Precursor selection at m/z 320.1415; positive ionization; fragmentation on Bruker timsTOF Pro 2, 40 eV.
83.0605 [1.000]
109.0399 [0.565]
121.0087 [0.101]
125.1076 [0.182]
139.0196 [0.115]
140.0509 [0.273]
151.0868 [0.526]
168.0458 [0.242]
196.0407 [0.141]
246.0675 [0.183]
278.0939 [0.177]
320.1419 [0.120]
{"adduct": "[M+H]+", "formula": "C16H18FN3O3", "precursor_ion": "C16H19FN3O3+", "fragments": "151.0868 C8H11N2O+, 109.0399 C5H5N2O+, 83.0605 C4H7N2+", "smiles": "COC(=O)c1ccc(NC(=O)c2cc(C(C)C)nn2C)cc1F"}
